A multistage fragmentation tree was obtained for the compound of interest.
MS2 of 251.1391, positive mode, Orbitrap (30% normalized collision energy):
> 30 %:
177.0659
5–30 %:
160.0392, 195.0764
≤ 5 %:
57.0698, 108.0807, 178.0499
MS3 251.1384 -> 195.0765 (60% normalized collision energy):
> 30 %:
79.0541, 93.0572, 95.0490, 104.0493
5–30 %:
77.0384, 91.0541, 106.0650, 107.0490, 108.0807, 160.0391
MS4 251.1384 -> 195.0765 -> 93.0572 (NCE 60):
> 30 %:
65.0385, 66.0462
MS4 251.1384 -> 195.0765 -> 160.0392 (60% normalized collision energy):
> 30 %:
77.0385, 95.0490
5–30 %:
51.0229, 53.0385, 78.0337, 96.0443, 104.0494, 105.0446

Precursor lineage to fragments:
C13H19N2O3+ -(C4H8)-> C9H11N2O3+ -(C3H4NO3)-> C6H7N+
C13H19N2O3+ -(C4H8)-> C9H11N2O3+ -(H5NO)-> C9H6NO2+
{"adduct": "[M+H]+", "formula": "C13H18N2O3", "name": "3-[(tert-butylcarbamoyl)amino]-4-methylbenzoic acid", "smiles": "Cc1ccc(C(=O)O)cc1NC(=O)NC(C)(C)C"}
